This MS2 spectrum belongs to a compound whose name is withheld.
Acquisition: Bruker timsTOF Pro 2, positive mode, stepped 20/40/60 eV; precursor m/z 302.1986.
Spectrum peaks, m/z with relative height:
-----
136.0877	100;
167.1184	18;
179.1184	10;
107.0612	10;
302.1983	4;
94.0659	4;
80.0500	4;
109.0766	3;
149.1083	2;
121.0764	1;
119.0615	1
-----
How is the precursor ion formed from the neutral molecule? [M+H]+. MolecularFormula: C16H23N5O. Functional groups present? aniline nitrogen, pyrazole, pyrimidine. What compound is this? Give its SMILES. CCn1cc(C2OCCC2CNc2ncc(C)c(C)n2)cn1.
